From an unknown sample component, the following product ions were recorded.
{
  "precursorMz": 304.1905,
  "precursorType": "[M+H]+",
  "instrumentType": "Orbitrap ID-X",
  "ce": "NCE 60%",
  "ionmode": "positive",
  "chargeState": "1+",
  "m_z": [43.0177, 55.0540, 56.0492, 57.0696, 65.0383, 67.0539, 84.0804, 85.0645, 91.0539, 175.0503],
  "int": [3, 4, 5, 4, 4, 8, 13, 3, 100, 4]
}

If [M+H]+ is correct, the neutral compound is 304.1905 - 1.0073 = 303.1832 Da.
The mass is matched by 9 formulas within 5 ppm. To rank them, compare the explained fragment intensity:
C18H25NO3 -0.7 ppm, 97%
C12H26N5O2P +2.7 ppm, 97%
C11H25N7OS -3.0 ppm, 97%
Result: C18H25NO3 (-0.7 ppm, RDBE 7). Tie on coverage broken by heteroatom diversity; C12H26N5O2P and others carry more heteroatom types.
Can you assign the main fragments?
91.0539 C7H7+, loss of C11H19NO3; benzyl/tropylium
84.0804 C5H10N+, loss of C13H16O3; tetrahydropyridinium (piperidine type)
67.0539 C5H7+, loss of C13H19NO3
65.0383 C5H5+, loss of C13H21NO3
57.0696 C4H9+, loss of C14H17NO3; butyl cation
56.0492 C3H6N+, loss of C15H20O3
55.0540 C4H7+, loss of C14H19NO3
Cleavage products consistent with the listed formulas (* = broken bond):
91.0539 *Cc1ccccc1
84.0804 *C1CCN(*)CC1
Pretty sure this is O=C(C1CCCOC1)N1CCC(OCc2ccccc2)CC1 - formula checks out as C18H25NO3.
